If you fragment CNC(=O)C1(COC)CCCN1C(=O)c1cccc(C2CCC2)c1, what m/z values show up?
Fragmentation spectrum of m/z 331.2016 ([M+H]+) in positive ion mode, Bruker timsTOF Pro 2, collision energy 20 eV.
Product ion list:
114.091:3% (C6H12NO+)
159.081:54% (C11H11O+)
272.165:100% (C17H22NO2+)
299.175:14% (C18H23N2O2+)
300.159:16% (C18H22NO3+)
